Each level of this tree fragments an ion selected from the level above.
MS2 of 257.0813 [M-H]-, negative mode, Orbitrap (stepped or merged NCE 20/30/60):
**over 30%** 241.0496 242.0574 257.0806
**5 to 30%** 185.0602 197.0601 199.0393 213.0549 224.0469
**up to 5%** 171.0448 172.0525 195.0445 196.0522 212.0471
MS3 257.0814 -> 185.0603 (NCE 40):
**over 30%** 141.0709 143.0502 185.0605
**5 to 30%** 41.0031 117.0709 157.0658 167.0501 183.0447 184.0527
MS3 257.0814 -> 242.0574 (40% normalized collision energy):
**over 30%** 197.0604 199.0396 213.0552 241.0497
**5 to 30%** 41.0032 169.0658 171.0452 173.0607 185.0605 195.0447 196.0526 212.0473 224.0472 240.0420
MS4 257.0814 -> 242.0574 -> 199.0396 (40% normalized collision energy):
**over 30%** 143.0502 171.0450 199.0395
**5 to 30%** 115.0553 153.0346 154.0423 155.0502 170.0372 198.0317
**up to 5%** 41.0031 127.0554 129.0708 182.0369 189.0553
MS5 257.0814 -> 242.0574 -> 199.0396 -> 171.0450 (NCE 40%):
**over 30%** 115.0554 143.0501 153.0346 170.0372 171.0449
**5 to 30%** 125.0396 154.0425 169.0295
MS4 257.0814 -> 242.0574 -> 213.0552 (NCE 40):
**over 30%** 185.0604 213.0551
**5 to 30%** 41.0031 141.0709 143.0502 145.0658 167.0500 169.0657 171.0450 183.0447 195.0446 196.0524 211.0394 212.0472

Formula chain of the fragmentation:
C15H13O4- -(CH3)-> C14H10O4- -(C2H3O)-> C12H7O3- -(CO)-> C11H7O2-
C15H13O4- -(CH3)-> C14H10O4- -(CHO)-> C13H9O3-
1. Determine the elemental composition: C15H14O4
2. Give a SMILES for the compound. COc1cc(C=Cc2cc(O)cc(O)c2)ccc1O
3. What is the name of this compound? Isorhapontigenin
4. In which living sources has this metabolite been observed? Picea glauca, Gnetum parvifolium, Gnetum klossii and 15 more
